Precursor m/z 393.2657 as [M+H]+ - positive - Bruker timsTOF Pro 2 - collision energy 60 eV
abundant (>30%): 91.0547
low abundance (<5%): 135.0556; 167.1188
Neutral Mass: 392.2576
Precursor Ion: C24H33N4O+
Fragments: 91.0547 C7H7+
Diagnostic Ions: 91.0547 = benzyl/tropylium
Formula: C24H32N4O
Rdbe: 11
Groups: amide; tertiary amine; benzene ring; piperidine; pyrrolidine; pyrazole
Smiles: C1CC2(CCN(Cc3ccccc3)CC2)CN1C(=O)c1c(C2CCC2)cnn1C
